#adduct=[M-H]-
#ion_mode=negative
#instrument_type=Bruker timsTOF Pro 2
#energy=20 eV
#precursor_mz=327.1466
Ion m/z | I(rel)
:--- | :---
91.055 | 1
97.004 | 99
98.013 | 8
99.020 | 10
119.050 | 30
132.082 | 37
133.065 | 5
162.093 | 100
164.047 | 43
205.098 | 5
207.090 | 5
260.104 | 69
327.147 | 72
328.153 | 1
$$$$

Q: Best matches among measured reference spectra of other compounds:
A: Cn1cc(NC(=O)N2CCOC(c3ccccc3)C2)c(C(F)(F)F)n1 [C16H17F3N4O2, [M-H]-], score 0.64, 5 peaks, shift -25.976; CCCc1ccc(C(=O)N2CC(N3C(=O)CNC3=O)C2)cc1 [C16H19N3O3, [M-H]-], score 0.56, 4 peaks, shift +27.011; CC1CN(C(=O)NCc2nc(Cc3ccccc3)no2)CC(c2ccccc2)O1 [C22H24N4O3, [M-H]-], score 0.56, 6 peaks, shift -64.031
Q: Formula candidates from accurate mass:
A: C17H20N4O3 (+1.0 ppm), C10H20N10OS (-1.1 ppm), C12H21ClN8O (+3.6 ppm), C10H25FN6OS2 (+7.2 ppm); 45 CHNOPSFCl formulas within 10 ppm
Q: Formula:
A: C17H20N4O3
Q: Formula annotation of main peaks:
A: 164.047 C7H6N3O2-; 162.093 C10H12NO-; 132.082 C9H10N-
Q: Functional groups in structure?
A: urea; benzene ring; morpholine
Q: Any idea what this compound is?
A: N-[(3-cyclopropyl-1,2,4-oxadiazol-5-yl)methyl]-2-phenylmorpholine-4-carboxamide
Q: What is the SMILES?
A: O=C(NCc1nc(C2CC2)no1)N1CCOC(c2ccccc2)C1
